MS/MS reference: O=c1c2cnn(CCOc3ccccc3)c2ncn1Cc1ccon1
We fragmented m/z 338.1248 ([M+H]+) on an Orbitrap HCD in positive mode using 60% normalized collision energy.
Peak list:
136.050   100, 95.049   46, 100.039   31, 91.054   29, 163.062   28,
54.034   26, 146.035   21, 147.067   20, 93.070   20, 148.051   20,
176.070   17, 145.051   17, 137.046   17, 120.056   16, 82.028   15,
103.054   14, 109.039   13, 121.064   12, 175.062   11, 105.044   9
